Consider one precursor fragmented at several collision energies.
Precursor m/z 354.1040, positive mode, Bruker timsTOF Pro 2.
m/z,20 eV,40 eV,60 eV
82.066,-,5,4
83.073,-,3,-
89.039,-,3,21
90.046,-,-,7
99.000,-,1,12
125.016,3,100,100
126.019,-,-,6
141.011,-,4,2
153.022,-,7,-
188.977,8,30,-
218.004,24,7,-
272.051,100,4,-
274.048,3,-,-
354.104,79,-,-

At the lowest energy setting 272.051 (C12H15ClNO2S+) is the base peak; at the highest, 125.016 (C7H6Cl+) is.
Adduct	[M+H]+
Fragments	272.051 C12H15ClNO2S+; 218.004 C8H9ClNO2S+; 188.977 C7H6ClO2S+; 125.016 C7H6Cl+; 89.039 C7H5+
Formula	C16H20ClN3O2S
Smiles	O=S(=O)(c1c(C)cccc1Cl)N1CCCC(n2cc(C)cn2)C1
Name	1-(2-chloro-6-methylbenzenesulfonyl)-3-(4-methyl-1H-pyrazol-1-yl)piperidine
